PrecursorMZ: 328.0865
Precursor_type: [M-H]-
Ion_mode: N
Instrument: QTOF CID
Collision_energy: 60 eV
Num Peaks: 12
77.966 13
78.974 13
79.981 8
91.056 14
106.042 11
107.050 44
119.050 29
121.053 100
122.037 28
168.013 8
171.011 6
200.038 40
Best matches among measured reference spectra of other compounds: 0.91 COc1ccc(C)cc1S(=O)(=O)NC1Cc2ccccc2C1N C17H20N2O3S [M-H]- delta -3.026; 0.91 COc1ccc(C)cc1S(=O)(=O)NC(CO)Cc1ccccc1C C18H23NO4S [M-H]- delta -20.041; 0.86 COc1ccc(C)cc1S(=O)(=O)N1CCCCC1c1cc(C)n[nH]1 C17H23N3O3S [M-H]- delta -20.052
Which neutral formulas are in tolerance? C14H19NO6S (+1.4 ppm), C14H20Cl2F3N (+3.9 ppm), C15H12F5N3 (-4.1 ppm), C9H17F2N5O4S (-9.6 ppm); 61 CHNOPSFCl formulas within 10 ppm
State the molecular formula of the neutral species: C14H19NO6S
Elemental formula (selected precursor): C14H18NO6S-
The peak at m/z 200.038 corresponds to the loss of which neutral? C6H8O3
Assigned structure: COc1ccc(C)cc1S(=O)(=O)N1CCOC(CC(=O)O)C1
